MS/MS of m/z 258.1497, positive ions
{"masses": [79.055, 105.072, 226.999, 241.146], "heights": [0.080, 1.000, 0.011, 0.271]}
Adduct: [M+H-H2O]+
Possible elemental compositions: C9H21N7OS (+0.6 ppm), C13H22FNO4 (-1.1 ppm), C16H21NO3 (+3.1 ppm), C9H18FN7O2 (+8.7 ppm), C13H25NO3S (-9.2 ppm); 10 CHNOPSFCl formulas within 10 ppm
What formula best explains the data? C16H21NO3
Tentative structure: Cc1cccc(CNC(=O)C2CCCC(C(=O)O)C2)c1
Instrument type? Bruker timsTOF Pro 2
Energy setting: 40 eV
